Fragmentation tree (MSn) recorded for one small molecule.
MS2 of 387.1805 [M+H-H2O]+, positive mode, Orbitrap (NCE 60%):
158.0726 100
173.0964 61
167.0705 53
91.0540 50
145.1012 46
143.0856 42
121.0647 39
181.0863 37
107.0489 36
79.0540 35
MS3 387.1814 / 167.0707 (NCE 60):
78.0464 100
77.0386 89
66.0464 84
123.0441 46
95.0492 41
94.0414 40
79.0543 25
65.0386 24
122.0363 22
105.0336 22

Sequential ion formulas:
C22H27O6+, minus C13H16O3 gives C9H11O3+
What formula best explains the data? C22H28O7. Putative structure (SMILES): COc1cc(C2OC(c3cc(OC)c(O)c(OC)c3)C(C)C2C)cc(OC)c1O. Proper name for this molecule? Fragransin B2. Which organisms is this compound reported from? Licaria aurea.
